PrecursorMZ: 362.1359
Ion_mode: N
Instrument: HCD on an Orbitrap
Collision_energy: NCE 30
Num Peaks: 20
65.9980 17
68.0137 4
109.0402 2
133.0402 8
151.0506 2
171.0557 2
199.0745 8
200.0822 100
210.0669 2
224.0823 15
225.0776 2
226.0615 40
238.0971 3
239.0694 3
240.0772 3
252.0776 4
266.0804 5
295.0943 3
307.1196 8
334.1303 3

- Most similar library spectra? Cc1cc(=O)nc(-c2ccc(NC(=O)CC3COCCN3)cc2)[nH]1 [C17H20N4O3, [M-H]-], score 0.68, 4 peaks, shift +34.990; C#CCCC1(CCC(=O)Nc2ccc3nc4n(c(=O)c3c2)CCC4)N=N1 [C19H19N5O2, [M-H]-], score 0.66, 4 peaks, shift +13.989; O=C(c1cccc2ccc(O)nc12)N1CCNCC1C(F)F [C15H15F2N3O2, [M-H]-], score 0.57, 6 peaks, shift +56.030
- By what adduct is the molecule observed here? [M-H]-
- Which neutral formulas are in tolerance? C10H27ClFN7S2 (-2.8 ppm), C10H18F5N7O2 (-2.9 ppm), C18H17N7O2 (-3.3 ppm), C20H20F3NO2 (-4.0 ppm), C15H26NO7P (-4.2 ppm); 41 CHNOPSFCl formulas within 5 ppm
- Assigned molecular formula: C18H17N7O2
- Annotate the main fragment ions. 226.0615 C12H8N3O2-; 200.0822 C11H10N3O-
- Substructure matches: amide; nitrile; benzene ring; pyrimidine
- Structure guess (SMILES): Cc1cc(=O)[nH]c(-c2cccc(NC(=O)c3cn(CCCC#N)nn3)c2)n1
